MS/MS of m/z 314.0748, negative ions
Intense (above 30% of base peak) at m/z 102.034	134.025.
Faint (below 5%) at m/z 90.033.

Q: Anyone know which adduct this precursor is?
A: [M-H]-
Q: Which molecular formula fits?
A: C16H11F2N3O2
Q: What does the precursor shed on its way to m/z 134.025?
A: C9H6F2N2
Q: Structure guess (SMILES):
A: O=C(Nc1ccc(OC(F)F)cc1)c1cnc2ccccc2n1
Q: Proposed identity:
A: N-[4-(difluoromethoxy)phenyl]quinoxaline-2-carboxamide
Q: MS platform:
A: Bruker timsTOF Pro 2
Q: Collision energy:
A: 60 eV
Q: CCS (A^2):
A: 172.9
